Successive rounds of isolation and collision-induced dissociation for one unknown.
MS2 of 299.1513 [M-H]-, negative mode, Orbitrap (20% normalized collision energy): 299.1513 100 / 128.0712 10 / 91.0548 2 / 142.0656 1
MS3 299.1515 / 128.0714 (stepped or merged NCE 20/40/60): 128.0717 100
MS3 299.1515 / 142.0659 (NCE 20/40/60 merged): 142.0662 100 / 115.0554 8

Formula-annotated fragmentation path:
C16H19N4O2-, minus C10H9N3 gives C6H10NO2-
Molecular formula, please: C16H20N4O2
Deduced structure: O=C(O)C1CCCCN1Cc1cn(Cc2ccccc2)nn1
